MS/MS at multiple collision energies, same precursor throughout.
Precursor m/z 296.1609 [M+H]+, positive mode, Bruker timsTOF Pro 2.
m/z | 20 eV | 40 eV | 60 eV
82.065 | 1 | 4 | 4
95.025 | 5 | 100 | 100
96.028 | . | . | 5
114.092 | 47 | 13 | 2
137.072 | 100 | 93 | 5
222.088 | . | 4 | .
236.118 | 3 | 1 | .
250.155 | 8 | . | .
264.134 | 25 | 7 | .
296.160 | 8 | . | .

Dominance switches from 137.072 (C7H9N2O+) to 95.025 (C4H3N2O+) across the collision energy range.
Q: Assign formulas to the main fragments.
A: 264.134 C13H18N3O3+; 137.072 C7H9N2O+; 114.092 C6H12NO+; 95.025 C4H3N2O+
Q: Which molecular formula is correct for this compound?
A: C14H21N3O4
Q: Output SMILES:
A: C(C)Cn1cc(C(=O)N2CCCC2(COC)C(=O)O)cn1
